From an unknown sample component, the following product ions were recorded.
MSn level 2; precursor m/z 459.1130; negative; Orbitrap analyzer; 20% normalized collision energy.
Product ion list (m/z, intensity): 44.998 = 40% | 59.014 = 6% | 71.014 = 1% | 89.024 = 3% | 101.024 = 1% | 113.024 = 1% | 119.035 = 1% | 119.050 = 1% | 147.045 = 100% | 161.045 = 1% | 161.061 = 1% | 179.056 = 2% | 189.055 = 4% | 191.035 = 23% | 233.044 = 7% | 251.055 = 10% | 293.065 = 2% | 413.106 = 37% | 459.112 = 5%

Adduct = [M+HCOO]-
Neutral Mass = 414.1162
Precursor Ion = C19H23O13-
Fragments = 413.106 C18H21O11-; 251.055 C12H11O6-; 233.044 C12H9O5-; 191.035 C10H7O4-; 189.055 C11H9O3-; 147.045 C9H7O2-; 59.014 C2H3O2-; 44.998 CHO2-
Neutral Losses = CH2O2 (formic acid from the adduct) to 413.106
Diagnostic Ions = 59.014 = acetate or sugar cross-ring ion
Formula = C18H22O11
Rdbe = 8
Class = Organooxygen compounds / Carbohydrates and carbohydrate conjugates
Np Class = Terpenoids; Monoterpenoids
Groups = ester; lactone; alcohol; glycoside
Name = Asperuloside
Smiles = O1C=C2C(=O)OC3C=C(COC(C)=O)C(C1OC1OC(CO)C(O)C(O)C1O)C23
